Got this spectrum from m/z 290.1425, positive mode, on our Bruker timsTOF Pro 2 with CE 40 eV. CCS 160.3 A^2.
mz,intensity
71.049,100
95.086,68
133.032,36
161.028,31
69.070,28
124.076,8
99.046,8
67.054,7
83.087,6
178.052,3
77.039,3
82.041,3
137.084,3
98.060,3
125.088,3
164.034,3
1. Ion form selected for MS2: [M+H]+
2. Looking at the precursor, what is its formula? C13H24NO4S+
3. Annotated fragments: 133.032 C5H9O2S+, 95.086 C7H11+, 71.049 C4H7O+
4. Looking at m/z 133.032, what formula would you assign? C5H9O2S+
5. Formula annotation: C13H23NO4S
6. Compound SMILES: C1COC(C)(C)CC1NC(=O)C1(S(C)(=O)=O)CCC1
